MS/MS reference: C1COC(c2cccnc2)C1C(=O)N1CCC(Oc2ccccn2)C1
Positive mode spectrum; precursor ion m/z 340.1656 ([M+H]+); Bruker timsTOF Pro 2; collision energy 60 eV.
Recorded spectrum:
- BIG PEAKS, > 30 %: 78.0347 [C5H4N+],80.0503 [C5H6N+],96.0453 [C5H6NO+],108.0453 [C6H6NO+],118.0658 [C8H8N+],148.0763 [C9H10NO+],176.0712 [C10H10NO2+]
- MID-SIZE PEAKS, 5–30 %: 130.0661 [C9H8N+]
CCS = 173.1
